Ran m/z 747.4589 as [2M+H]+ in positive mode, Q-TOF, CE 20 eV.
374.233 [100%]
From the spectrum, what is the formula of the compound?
C22H31NO4
Double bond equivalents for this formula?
8
